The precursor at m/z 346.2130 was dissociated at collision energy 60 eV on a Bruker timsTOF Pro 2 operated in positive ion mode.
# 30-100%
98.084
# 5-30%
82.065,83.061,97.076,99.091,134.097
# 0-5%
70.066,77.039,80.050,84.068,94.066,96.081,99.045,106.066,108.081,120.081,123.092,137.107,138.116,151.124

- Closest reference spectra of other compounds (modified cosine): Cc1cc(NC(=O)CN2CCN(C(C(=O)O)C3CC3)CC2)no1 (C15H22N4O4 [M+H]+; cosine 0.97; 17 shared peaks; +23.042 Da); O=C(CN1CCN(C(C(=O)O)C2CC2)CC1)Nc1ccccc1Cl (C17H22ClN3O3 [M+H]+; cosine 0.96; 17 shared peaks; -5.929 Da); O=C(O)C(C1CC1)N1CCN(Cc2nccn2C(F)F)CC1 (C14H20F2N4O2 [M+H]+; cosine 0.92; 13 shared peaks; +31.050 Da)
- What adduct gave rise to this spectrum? [M+H]+
- Mass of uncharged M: 345.2052
- Formula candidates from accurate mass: C19H27N3O3 (+1.4 ppm), C16H28FN3O4 (-1.9 ppm), C16H31N3O3S (-8.4 ppm); 27 CHNOPSFCl formulas within 10 ppm
- What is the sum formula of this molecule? C19H27N3O3
- Structure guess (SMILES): Cc1cccc(NC(=O)CN2CCN(C(C(=O)O)C3CC3)CC2)c1C
